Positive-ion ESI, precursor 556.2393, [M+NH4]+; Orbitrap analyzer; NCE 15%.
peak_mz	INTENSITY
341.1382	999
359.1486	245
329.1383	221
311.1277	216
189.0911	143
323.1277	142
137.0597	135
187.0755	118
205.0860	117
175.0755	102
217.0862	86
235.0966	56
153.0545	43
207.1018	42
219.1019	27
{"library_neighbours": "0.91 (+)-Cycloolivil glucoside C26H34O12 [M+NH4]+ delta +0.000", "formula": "C26H34O12", "fragments": "359.1486 C20H23O6+; 341.1382 C20H21O5+; 329.1383 C19H21O5+", "rdbe": "10", "class": "Lignan glycosides", "np_class": "Shikimates and Phenylpropanoids / Lignans / Furanoid lignans", "smiles": "COc1cc(C(O)C2COC(c3ccc(OC4OC(CO)C(O)C(O)C4O)c(OC)c3)C2CO)ccc1O", "name": "challenge-125"}
